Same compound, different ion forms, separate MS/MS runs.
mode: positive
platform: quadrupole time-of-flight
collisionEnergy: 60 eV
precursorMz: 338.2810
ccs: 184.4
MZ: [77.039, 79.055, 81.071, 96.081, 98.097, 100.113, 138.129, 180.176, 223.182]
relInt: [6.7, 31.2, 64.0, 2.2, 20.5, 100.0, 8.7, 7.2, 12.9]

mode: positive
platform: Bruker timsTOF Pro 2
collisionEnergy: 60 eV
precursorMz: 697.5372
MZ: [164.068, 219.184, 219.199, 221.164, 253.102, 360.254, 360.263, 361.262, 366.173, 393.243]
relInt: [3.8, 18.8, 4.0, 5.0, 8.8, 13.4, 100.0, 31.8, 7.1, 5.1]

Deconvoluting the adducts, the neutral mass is 337.2737 from 338.2810 as [M+H]+, 337.2740 from 697.5372 as [2M+Na]+.
{"formula": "C19H35N3O2", "fragments": "from the [2M+Na]+ precursor, 360.263 C19H35N3NaO2+; 221.164 C11H22N2NaO+; 219.184 C12H24N2Na+; 164.068 C7H11NNaO2+", "smiles": "C1CC1(CCO)CNC(=O)NC1CCC(N2CCC(C)CC2)CC1"}
